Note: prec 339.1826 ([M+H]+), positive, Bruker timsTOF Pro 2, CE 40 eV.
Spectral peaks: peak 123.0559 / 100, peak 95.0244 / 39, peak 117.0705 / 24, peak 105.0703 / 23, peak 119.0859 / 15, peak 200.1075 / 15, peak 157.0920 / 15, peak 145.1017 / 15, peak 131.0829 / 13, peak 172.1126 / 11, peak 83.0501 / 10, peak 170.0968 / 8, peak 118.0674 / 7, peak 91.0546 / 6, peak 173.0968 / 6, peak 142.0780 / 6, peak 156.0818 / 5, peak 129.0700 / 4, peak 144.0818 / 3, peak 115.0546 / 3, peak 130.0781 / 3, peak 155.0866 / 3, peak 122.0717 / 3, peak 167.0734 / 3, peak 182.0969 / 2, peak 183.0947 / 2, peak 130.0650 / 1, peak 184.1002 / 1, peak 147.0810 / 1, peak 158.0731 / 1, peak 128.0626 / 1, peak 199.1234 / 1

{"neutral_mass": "338.1743", "precursor_ion": "C19H23N4O2+", "fragments": "173.0968 C12H13O+, 145.1017 C11H13+, 123.0559 C6H7N2O+, 119.0859 C9H11+, 117.0705 C9H9+, 105.0703 C8H9+, 91.0546 C7H7+, 83.0501 C5H7O+", "formula": "C19H22N4O2", "rdbe": "11", "groups": "benzene ring, pyrazole", "smiles": "CCn1ccc(-c2nc(C3(c4ccc(C)cc4)CCOCC3)no2)n1", "name": "5-(1-ethyl-1H-pyrazol-3-yl)-3-[4-(4-methylphenyl)oxan-4-yl]-1,2,4-oxadiazole"}
